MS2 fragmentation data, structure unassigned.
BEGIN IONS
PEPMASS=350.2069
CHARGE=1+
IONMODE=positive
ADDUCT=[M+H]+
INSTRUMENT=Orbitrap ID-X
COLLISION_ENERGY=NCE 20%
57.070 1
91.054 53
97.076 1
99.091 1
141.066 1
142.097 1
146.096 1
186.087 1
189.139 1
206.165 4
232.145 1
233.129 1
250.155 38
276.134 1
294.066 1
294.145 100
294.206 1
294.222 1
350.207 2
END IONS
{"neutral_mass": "349.2002", "precursor_ion": "C18H28N3O4+", "fragments": "294.145 C14H20N3O4+, 250.155 C13H20N3O2+, 206.165 C12H20N3+, 91.054 C7H7+", "neutral_losses": "C4H8 (butene) to 294.145; C5H8O2 (C5H8O2 (Boc group as isobutene + CO2)) to 250.155", "diagnostic_ions": "91.054 = benzyl/tropylium", "formula": "C18H27N3O4", "rdbe": "7", "groups": "primary amine, carbamate, benzene ring, piperidine", "smiles": "CC(C)(C)OC(=O)N1CCC(NC(=O)OCc2ccccc2)C(N)C1"}
